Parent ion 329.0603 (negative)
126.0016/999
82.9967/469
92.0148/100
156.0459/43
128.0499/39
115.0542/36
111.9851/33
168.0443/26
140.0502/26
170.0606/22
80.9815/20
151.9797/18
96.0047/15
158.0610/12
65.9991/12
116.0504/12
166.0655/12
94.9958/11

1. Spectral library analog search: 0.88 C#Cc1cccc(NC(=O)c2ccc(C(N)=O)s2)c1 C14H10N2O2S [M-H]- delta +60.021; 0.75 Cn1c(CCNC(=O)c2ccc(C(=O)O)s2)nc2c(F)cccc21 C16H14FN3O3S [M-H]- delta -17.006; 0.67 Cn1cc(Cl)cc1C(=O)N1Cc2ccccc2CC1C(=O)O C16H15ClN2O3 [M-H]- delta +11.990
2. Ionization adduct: [M-H]-
3. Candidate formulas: C16H14N2O4S (+0.4 ppm), C11H12ClF5N4 (+1.5 ppm), C16H17ClF2OS (+5.8 ppm), C7H13F3N8S2 (+5.8 ppm), C11H12ClFN6O3 (+9.8 ppm); 94 CHNOPSFCl formulas within 10 ppm
4. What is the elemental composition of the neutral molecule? C16H14N2O4S
5. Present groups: carboxylic acid; amide; benzene ring; thiophene
6. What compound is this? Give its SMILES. NC(=O)c1ccc(C(=O)N2Cc3ccccc3CC2C(=O)O)s1
7. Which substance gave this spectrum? 2-(5-carbamoylthiophene-2-carbonyl)-1,2,3,4-tetrahydroisoquinoline-3-carboxylic acid
8. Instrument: Bruker timsTOF Pro 2
9. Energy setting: 60 eV
10. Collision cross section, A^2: 179.2
